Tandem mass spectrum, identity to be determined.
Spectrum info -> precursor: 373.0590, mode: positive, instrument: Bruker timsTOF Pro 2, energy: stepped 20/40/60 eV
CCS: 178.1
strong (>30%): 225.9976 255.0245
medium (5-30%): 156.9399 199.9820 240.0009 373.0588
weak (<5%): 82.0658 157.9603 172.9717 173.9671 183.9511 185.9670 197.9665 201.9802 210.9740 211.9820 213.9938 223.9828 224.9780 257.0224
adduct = [M+H]+
formula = C13H15BrF2N6
rdbe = 8
groups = tertiary amine; piperazine; imidazole; pyrimidine; aryl bromide
smiles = FC(F)n1ccnc1CN1CCN(c2ncc(Br)cn2)CC1
name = 5-bromo-2-(4-{[1-(difluoromethyl)-1H-imidazol-2-yl]methyl}piperazin-1-yl)pyrimidine
